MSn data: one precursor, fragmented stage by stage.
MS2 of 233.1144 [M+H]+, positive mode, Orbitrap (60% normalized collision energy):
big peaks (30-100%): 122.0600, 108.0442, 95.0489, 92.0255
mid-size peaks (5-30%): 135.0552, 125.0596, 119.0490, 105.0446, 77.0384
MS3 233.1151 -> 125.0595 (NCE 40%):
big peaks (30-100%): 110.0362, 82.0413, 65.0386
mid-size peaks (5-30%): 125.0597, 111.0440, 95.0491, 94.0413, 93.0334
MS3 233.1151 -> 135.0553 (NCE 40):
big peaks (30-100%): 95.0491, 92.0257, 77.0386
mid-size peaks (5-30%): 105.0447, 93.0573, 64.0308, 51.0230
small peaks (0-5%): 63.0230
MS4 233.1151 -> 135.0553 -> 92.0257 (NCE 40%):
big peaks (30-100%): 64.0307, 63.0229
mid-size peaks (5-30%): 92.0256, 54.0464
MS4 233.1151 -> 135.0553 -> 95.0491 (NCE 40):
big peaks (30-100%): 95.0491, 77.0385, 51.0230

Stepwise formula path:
C10H13N6O+ -(C3H6N4)-> C7H7N2O+ -(CH3N2)-> C6H4O+
C10H13N6O+ -(C3H6N4)-> C7H7N2O+ -(CN2)-> C6H7O+
Provide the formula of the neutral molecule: C10H12N6O
Which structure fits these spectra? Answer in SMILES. COc1ccc(N=Nc2c(N)n[nH]c2N)cc1
